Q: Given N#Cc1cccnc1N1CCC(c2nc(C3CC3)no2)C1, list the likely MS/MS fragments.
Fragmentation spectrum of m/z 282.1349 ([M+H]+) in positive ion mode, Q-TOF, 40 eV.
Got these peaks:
69.034:3 78.034:4[C5H4N+] 103.030:23[C6H3N2+] 105.045:10[C6H5N2+] 120.056:6[C6H6N3+] 128.050:3[C9H6N+] 130.040:11[C7H4N3+] 132.056:42[C7H6N3+] 143.060:4[C9H7N2+] 144.059:6 145.076:15[C9H9N2+] 146.075:3 155.061:49[C10H7N2+] 157.064:13 170.071:15[C10H8N3+] 172.087:36[C10H10N3+] 181.063:4 182.072:100 198.067:4[C11H8N3O+] 200.082:9[C11H10N3O+]
CCS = 166.6
